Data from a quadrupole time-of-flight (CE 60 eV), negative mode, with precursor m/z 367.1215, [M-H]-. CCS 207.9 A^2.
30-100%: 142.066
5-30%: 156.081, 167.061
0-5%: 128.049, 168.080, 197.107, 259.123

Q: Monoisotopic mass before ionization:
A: 368.1292
Q: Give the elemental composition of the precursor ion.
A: C21H20ClN2O2-
Q: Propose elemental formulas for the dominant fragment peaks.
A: 156.081 C11H10N-, 142.066 C10H8N-
Q: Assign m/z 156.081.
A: C11H10N-
Q: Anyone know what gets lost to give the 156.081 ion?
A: C10H10ClNO2
Q: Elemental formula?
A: C21H21ClN2O2
Q: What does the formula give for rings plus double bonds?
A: 12
Q: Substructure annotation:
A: carboxylic acid, tertiary amine, benzene ring, indole, piperidine, aryl chloride
Q: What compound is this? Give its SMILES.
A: O=C(O)c1cccc(Cl)c1CN1CCC(c2c[nH]c3ccccc23)CC1
